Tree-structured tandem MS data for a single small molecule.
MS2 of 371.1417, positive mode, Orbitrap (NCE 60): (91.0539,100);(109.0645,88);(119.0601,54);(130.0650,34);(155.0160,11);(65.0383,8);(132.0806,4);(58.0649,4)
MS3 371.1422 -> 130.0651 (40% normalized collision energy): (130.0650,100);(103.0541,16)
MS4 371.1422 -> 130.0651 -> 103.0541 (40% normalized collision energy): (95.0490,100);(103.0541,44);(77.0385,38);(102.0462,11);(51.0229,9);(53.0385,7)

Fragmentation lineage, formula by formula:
C20H23N2O3S+ -(C11H15NO3S)-> C9H8N+ -(CHN)-> C8H7+
{"adduct": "[M+H]+", "formula": "C20H22N2O3S", "smiles": "c12ccccc1CC(C(=O)N1CCC1)N(S(=O)(=O)c1ccc(C)cc1)C2"}
